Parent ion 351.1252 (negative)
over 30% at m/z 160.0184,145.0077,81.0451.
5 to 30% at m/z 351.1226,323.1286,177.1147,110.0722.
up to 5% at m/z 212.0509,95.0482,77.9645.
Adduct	[M-H]-
Formula	C14H20N6O3S
Smiles	Cc1cc(N2CCCC(NS(=O)(=O)c3ccnn3C)C2=O)n(C)n1
Instrument	Bruker timsTOF Pro 2
Collision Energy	40 eV
Ccs	181.1
